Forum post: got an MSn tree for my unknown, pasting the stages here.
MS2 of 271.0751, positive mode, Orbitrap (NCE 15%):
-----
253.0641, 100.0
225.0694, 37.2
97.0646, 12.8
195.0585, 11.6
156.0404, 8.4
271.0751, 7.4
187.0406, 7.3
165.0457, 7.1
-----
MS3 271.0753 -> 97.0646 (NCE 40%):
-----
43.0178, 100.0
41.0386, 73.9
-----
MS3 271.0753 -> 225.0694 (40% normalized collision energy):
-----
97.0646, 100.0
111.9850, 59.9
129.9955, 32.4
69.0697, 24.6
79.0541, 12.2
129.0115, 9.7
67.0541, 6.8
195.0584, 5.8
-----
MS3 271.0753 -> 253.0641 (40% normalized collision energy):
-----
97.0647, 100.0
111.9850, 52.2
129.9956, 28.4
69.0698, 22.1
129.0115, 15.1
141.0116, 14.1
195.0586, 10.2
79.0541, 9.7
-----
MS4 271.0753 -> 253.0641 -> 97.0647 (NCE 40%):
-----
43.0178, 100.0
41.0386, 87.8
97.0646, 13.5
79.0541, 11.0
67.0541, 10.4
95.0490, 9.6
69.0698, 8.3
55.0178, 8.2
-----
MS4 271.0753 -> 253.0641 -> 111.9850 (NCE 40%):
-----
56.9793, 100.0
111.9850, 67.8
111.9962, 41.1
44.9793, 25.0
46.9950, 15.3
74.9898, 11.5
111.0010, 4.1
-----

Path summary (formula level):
C11H15N2O4S+ -(C5H6N2O3S)-> C6H9O+
C11H15N2O4S+ -(CH2O2)-> C10H13N2O2S+
C11H15N2O4S+ -(H2O)-> C11H13N2O3S+ -(C5H4N2O2S)-> C6H9O+
C11H15N2O4S+ -(H2O)-> C11H13N2O3S+ -(C7H11NO2)-> C4H2NOS+
ADDUCT: [M+H]+
FORMULA: C11H14N2O4S
SMILES: C1CC(CNC(=O)c2cscn2)(C(=O)O)CCO1
